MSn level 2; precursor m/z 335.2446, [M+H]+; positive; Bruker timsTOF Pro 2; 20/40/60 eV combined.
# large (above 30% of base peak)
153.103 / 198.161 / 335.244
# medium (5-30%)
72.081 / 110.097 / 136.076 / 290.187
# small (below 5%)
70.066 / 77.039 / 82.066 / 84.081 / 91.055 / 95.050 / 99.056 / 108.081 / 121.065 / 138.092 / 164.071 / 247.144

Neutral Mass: 334.2369
Precursor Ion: C18H31N4O2+
Fragments: 290.187 C16H24N3O2+, 198.161 C10H20N3O+, 153.103 C8H13N2O+
Neutral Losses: C2H7N (dimethylamine or ethylamine) to 290.187
Formula: C18H30N4O2
Rdbe: 6
Groups: tertiary amine, urea, piperidine, furan
Smiles: CN(C)CCN1CCC(NC(=O)N2CCCc3occc3C2)CC1
Name: N-{1-[2-(dimethylamino)ethyl]piperidin-4-yl}-4H,5H,6H,7H,8H-furo[3,2-c]azepine-5-carboxamide
